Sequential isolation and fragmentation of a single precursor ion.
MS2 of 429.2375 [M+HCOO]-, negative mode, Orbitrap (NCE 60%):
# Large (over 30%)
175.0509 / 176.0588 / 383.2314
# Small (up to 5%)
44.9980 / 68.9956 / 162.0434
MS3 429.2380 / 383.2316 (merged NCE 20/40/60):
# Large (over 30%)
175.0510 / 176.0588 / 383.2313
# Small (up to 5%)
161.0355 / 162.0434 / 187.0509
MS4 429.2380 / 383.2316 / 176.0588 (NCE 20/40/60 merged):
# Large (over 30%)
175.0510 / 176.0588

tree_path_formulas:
C24H33N2O5-, minus CH2O2 gives C23H31N2O3-, minus C14H23O gives C9H8N2O2-
FORMULA: C23H32N2O3
CLASS: Organoheterocyclic compounds > Isoindoles and derivatives > Isoindoles
SMILES: c1c(O)c2c(c3c1CN=C3N)OC1(C2)C(C)CCC2C(C)(C)C(O)CCC21C
